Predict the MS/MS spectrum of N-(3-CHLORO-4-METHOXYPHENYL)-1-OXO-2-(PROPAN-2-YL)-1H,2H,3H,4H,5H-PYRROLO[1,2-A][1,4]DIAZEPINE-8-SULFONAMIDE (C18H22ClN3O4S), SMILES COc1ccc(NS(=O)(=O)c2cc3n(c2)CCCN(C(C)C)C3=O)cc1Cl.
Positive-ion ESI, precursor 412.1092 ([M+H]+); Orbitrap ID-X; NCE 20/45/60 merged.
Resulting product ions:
ProductMz,RA,Ion
412.1099,0.75,C18H23ClN3O4S+
213.0333,0.04,
192.1257,0.09,
157.0288,0.19,
156.0209,1.00,C7H7ClNO+
150.0784,0.07,
142.0052,0.13,C6H5ClNO+
106.0284,0.13,C6H4NO+
